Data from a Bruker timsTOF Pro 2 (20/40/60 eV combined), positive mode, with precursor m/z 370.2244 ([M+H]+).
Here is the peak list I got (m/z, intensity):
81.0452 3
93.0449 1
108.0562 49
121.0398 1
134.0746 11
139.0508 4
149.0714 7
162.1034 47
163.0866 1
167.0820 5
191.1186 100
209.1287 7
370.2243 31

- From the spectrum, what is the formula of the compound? C20H27N5O2
- Compound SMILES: CCCN(CC)c1ccc(C(=O)OC2CCN(c3cccnn3)CC2)cn1
- Identified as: 1-(pyridazin-3-yl)piperidin-4-yl 6-[ethyl(propyl)amino]pyridine-3-carboxylate
